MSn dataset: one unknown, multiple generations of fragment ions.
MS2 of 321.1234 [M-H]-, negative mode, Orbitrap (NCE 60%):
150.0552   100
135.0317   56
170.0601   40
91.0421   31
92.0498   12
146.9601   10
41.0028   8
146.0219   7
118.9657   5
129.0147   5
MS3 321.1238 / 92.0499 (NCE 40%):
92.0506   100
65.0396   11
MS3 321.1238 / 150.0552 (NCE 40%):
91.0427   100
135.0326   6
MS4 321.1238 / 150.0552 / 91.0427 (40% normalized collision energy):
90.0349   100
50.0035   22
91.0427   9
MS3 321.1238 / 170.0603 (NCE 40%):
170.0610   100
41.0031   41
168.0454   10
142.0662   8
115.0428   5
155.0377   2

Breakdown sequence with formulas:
C19H17N2O3-, minus C13H11NO3 gives C6H6N-
C19H17N2O3-, minus C11H9NO gives C8H8NO2-, minus C2H3O2 gives C6H5N-
C19H17N2O3-, minus C8H9NO2 gives C11H8NO-
formula: C19H18N2O3
name: METHYL 3-[3-(1H-INDOL-4-YL)PROPANAMIDO]BENZOATE
smiles: COC(=O)c1cccc(NC(=O)CCc2cccc3[nH]ccc23)c1
